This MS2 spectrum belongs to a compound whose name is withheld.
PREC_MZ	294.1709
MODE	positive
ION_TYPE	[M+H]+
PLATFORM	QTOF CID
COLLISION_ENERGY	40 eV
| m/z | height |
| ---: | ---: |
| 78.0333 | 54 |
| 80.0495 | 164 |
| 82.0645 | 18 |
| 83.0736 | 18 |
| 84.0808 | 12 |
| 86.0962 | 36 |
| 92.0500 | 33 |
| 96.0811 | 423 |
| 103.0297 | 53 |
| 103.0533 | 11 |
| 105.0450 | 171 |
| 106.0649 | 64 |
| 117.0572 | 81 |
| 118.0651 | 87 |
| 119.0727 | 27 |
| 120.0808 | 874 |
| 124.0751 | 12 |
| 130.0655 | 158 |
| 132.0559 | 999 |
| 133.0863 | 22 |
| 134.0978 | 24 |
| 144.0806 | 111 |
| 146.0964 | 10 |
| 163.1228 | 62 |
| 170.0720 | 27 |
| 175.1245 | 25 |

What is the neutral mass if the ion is [M+H]+? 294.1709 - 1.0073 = 293.1636 Da.
Even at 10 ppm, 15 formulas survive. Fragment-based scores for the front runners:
C17H19N5 -1.4 ppm, 99%
C16H23NO4 +3.1 ppm, 91%
C14H20FN5O -5.3 ppm, 99%
C16H24ClN3 -7.7 ppm, 98%
Candidate C17H19N5 preferred (-1.4 ppm, RDBE 11); candidates such as C14H20FN5O achieve the same coverage only with more heteroatom kinds.
Peak-by-peak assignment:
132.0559 C7H6N3+, loss of C10H14N2
120.0808 C8H10N+, loss of C9H10N4
105.0450 C6H5N2+, loss of C11H15N3
96.0811 C6H10N+, loss of C11H10N4
80.0495 C5H6N+, loss of C12H14N4
Rough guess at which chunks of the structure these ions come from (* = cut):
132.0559 *CNc1ncccc1C#N
105.0450 *c1ncccc1C#N
96.0811 *CC1CCN(C)C1*
80.0495 *c1cccnc1
So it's c1(NCC2CCN(C)C2c2cccnc2)ncccc1C#N, which fits C17H19N5.
